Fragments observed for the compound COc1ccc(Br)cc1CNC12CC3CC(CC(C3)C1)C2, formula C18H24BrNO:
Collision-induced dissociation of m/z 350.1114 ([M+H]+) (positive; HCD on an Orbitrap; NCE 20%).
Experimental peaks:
135.1167: 100 C10H15+ / 198.9753: 21 C8H8BrO+ / 350.1113: 86 C18H25BrNO+
